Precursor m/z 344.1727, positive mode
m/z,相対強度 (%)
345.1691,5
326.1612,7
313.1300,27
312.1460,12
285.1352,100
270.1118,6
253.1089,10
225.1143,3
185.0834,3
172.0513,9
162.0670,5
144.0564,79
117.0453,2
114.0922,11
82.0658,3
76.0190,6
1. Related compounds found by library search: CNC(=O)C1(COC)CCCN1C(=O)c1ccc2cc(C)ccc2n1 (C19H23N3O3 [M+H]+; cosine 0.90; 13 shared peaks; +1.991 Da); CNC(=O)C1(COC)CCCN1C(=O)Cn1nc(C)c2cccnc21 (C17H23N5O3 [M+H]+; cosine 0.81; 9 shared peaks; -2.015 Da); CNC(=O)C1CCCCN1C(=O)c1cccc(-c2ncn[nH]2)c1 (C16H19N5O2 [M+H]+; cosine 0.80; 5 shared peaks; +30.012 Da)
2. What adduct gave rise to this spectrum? [M+H]+
3. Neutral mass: 343.1644
4. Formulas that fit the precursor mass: C17H21N5O3 (+2.9 ppm), C9H26ClN9OS (-4.5 ppm), C16H25NO7 (+6.8 ppm), C17H24ClF2N3 (+8.0 ppm); 42 CHNOPSFCl formulas within 10 ppm
5. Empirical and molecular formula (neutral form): C17H21N5O3
6. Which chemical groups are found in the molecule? amide; methoxy; pyridine; pyrrolidine; pyrazole
7. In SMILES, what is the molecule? CNC(=O)C1(COC)CCCN1C(=O)c1cc(-n2cccn2)ccn1
8. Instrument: Bruker timsTOF Pro 2
9. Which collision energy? stepped 20/40/60 eV
10. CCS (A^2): 260.3
